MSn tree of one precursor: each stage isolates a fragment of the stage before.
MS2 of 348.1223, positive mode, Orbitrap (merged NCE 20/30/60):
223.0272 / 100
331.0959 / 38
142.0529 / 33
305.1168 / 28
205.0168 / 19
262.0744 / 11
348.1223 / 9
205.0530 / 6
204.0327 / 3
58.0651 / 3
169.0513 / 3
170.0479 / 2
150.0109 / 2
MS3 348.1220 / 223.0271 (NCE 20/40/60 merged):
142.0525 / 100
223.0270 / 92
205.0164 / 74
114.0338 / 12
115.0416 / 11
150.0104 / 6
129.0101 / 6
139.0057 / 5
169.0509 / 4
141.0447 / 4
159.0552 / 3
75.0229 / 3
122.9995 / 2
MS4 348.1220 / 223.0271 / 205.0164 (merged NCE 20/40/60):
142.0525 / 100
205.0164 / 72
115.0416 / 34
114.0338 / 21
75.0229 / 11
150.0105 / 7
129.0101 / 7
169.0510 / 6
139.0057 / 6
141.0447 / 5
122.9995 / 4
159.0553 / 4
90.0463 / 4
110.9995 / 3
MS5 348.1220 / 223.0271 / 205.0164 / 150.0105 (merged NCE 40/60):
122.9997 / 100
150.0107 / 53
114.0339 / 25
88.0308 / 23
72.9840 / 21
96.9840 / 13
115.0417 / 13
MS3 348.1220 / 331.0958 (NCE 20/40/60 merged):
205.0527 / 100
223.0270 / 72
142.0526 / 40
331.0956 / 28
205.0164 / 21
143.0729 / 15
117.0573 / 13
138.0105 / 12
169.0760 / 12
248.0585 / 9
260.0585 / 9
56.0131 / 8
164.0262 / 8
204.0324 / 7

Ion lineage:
C16H19ClN5O2+, minus H3N gives C16H16ClN4O2+
adduct	[M+H]+
formula	C16H18ClN5O2
smiles	n1c(C(=O)N2CCCN(C(N)=O)CC2)ccn1-c1ccc(Cl)cc1
